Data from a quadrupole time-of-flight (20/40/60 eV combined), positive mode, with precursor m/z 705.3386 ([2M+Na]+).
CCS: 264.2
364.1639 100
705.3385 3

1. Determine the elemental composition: C19H23N3O3
2. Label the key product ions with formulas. 364.1639 C19H23N3NaO3+
3. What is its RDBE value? 10
